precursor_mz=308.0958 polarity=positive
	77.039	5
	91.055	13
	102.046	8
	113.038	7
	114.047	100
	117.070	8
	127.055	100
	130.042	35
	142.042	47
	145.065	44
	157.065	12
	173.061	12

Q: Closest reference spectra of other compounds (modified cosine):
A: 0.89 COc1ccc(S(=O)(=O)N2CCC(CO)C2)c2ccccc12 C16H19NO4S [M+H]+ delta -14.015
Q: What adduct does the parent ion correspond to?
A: [M+H]+
Q: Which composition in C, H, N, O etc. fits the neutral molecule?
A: C15H17NO4S
Q: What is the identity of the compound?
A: 4-[(4-methoxynaphthalen-1-yl)sulfonyl]morpholine
Q: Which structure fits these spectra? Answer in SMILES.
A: COc1ccc(S(=O)(=O)N2CCOCC2)c2ccccc12
Q: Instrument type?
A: Bruker timsTOF Pro 2
Q: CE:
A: 60 eV
Q: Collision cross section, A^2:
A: 162.5
